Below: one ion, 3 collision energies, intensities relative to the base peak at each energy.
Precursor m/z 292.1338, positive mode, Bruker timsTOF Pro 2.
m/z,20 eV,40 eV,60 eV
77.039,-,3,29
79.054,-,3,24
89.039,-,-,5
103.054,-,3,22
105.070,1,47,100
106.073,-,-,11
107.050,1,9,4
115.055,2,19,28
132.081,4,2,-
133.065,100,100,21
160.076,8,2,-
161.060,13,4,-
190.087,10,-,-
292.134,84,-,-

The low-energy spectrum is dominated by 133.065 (C9H9O+), the high-energy spectrum by 105.070 (C8H9+).
Question: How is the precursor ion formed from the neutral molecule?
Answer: [M+H]+
Question: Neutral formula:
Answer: C19H17NO2
Question: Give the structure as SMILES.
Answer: c1(C#CCNC(=O)C2COc3ccccc3C2)ccccc1
